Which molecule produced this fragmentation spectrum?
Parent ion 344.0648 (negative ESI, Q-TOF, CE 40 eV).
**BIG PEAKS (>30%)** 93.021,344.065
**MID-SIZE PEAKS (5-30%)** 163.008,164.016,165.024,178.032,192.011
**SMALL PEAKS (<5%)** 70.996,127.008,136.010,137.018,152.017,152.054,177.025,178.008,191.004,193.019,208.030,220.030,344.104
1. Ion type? [M-H]-
2. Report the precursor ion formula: C15H14N5OS2-
3. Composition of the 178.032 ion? C9H8NOS-
4. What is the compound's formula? C15H15N5OS2
5. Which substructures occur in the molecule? amide; pyrrolidine; thiophene; thiazole
6. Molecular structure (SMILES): Cc1nc(-c2nnc[nH]2)sc1C(=O)N1CCCC1c1ccsc1
